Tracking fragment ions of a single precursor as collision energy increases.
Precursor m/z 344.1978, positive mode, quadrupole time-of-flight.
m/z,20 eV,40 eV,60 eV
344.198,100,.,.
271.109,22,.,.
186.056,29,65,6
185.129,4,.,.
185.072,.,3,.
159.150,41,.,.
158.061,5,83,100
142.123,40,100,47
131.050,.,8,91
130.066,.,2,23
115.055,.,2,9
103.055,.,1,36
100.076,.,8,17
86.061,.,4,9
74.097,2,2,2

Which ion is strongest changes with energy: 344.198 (C19H26N3O3+) at the low end, 158.061 (C10H8NO+) at the high end.
Ionized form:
[M+H]+
Product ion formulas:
271.109 C15H15N2O3+, 186.056 C11H8NO2+, 159.150 C8H19N2O+, 158.061 C10H8NO+, 142.123 C8H16NO+, 130.066 C9H8N+, 100.076 C5H10NO+
From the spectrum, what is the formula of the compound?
C19H25N3O3
Structural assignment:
CCN(CC)C(=O)CCCNC(=O)Cc1cc2ccccc2c(=O)[nH]1
